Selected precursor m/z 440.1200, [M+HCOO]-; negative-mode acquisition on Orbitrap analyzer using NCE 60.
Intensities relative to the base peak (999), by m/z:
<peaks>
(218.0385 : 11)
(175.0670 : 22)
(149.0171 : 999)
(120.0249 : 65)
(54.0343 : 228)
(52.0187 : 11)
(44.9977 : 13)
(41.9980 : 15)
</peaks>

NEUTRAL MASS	395.1216
FORMULA	C20H18FN5OS
SMILES	s1ccc(-c2ccn(CCNC(=O)c3cc(-c4ccc(F)cc4)nn3C)n2)c1
